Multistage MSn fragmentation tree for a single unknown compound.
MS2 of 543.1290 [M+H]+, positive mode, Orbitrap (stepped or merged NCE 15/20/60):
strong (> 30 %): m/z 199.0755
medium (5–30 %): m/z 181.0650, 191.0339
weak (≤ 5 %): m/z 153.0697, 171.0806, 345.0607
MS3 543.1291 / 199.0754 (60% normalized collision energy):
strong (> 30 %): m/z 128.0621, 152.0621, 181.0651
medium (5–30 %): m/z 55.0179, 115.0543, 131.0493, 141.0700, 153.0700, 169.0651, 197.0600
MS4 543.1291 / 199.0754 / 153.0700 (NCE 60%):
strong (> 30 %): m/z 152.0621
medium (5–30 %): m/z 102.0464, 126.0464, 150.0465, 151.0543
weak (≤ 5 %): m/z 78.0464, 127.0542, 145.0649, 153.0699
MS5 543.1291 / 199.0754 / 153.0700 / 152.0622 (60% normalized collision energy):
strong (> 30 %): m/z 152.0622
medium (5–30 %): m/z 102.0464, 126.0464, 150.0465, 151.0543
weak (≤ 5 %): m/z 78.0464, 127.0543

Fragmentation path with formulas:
C30H23O10+, minus C17H12O8 gives C13H11O2+, minus CH2O2 gives C12H9+, minus H gives C12H8+
Formula	C30H22O10
Smiles	O=C(c1c(O)cc(O)cc1O)C(c1coc2cc(O)cc(O)c2c1=O)C(c1ccc(O)cc1)c1ccc(O)cc1
Name	Chamaechromone
